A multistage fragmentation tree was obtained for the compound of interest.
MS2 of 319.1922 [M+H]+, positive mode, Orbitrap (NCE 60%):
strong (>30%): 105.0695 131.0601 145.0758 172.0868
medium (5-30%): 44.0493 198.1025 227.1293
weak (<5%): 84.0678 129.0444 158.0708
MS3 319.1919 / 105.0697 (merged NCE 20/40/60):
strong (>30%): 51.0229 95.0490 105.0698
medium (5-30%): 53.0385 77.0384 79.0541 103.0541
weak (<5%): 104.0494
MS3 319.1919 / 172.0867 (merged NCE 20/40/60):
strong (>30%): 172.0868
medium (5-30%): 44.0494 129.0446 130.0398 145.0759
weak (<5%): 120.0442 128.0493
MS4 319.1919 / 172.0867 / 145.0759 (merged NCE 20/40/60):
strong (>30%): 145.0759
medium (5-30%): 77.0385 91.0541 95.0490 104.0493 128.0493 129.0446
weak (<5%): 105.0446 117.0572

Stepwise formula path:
C20H23N4+, minus C12H14N4 gives C8H9+
C20H23N4+, minus C10H13N gives C10H10N3+, minus CHN gives C9H9N2+
- What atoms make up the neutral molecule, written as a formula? C20H22N4
- Proposed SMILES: c1ccc(CCN2CCN(c3ncnc4ccccc34)CC2)cc1
